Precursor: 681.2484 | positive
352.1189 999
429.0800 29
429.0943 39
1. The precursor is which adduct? [2M+Na]+
2. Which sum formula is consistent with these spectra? C16H16FN5O2
3. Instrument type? Bruker timsTOF Pro 2
4. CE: 20 eV
5. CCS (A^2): 236.7
